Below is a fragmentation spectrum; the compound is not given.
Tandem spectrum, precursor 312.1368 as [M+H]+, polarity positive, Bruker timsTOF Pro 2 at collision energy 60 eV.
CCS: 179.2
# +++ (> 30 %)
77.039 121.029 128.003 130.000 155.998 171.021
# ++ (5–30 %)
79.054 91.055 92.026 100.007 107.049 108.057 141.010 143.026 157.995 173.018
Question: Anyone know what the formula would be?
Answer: C16H22ClNO3
Question: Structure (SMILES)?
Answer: CCOc1cc(CN2CC3C(CO)C3C2)cc(Cl)c1OC
